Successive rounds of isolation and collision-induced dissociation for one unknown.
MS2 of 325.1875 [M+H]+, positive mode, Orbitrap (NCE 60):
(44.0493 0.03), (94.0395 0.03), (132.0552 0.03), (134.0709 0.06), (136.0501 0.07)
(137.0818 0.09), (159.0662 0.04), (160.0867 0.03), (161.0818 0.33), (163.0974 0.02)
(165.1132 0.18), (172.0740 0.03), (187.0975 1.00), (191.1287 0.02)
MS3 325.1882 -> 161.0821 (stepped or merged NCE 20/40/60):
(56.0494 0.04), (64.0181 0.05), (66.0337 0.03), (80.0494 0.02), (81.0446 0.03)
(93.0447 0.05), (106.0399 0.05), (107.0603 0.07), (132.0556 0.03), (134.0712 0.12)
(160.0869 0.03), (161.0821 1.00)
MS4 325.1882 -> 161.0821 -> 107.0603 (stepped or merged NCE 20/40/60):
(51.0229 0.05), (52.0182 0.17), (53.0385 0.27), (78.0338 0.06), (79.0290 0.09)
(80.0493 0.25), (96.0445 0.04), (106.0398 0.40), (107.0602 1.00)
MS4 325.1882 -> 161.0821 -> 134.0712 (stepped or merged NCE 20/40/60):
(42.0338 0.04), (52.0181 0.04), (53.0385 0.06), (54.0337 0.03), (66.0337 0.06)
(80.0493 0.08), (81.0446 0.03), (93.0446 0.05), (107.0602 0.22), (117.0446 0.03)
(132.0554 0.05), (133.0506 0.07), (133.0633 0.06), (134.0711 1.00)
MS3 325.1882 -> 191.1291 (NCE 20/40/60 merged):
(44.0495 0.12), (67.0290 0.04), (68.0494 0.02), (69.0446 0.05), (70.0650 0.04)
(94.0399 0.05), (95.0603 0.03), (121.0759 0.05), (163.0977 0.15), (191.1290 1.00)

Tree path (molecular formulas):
C16H21N8+ -(C8H12N4)-> C8H9N4+ -(C2H2N2)-> C6H7N2+
C16H21N8+ -(C8H12N4)-> C8H9N4+ -(CHN)-> C7H8N3+
C16H21N8+ -(C6H6N4)-> C10H15N4+
FORMULA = C16H20N8
SMILES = CCNc1nccc(N2CCN(c3nccn4nccc34)CC2)n1
